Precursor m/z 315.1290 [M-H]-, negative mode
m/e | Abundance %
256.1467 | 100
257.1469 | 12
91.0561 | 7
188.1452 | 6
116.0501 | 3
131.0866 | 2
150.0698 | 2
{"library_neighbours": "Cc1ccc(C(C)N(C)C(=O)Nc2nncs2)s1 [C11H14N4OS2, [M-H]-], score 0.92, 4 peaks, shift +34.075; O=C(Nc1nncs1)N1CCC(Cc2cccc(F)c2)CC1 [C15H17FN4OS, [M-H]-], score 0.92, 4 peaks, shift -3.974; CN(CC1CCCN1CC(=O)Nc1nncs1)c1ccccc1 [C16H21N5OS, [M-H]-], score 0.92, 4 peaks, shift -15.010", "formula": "C16H20N4OS", "precursor_ion": "C16H19N4OS-", "fragments": "188.1452 C13H18N-, 116.0501 C8H6N-, 91.0561 C7H7-", "smiles": "CC1(C)CCN(C(=O)Nc2nncs2)CC1c1ccccc1", "instrument": "Bruker timsTOF Pro 2", "collision_energy": "60 eV", "ccs": "181.6"}
